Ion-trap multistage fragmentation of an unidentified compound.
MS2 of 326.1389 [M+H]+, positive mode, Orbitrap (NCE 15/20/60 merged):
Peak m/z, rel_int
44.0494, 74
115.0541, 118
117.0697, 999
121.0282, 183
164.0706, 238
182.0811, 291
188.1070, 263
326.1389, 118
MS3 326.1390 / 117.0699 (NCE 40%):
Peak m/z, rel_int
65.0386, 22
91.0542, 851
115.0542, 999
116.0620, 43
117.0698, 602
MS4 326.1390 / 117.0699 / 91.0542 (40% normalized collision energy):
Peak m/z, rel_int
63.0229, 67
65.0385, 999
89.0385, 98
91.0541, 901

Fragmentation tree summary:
C19H20NO4+, minus C10H11NO4 gives C9H9+, minus C2H2 gives C7H7+
{"formula": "C19H19NO4", "smiles": "c1cc(OCCNC(=O)C2CCc3ccccc32)ccc1C(=O)O"}
